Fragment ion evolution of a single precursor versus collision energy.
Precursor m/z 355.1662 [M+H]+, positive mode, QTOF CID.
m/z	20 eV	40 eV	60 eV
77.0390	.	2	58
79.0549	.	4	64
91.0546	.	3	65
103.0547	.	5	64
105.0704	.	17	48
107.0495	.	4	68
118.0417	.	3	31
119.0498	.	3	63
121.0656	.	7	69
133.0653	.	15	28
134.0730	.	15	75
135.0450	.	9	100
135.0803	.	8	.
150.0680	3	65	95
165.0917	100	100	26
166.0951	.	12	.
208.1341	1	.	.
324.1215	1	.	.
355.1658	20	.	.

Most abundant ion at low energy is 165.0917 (C10H13O2+); at high energy it is 135.0450 (C8H7O2+).
- Neutral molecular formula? C20H22N2O4
- Please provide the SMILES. COc1ccc(CCN(C)C(=O)COc2cccc(C#N)c2)cc1OC
